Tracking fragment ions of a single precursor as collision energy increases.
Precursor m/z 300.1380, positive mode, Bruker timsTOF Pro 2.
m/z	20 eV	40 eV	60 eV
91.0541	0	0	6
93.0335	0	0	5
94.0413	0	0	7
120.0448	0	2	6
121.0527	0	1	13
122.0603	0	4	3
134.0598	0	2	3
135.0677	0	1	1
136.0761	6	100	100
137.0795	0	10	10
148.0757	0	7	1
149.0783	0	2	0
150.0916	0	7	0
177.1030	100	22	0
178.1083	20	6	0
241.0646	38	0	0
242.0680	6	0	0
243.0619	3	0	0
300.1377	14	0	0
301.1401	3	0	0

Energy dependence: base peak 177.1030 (C10H13N2O+) at low CE -> 136.0761 (C8H10NO+) at high CE.
1. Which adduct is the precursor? [M+H]+
2. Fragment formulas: 241.0646 C10H13N2O3S+, 177.1030 C10H13N2O+, 136.0761 C8H10NO+, 121.0527 C7H7NO+
3. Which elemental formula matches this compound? C13H21N3O3S
4. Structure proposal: CCN(C)S(=O)(=O)N1CCN(c2cccc(O)c2)CC1
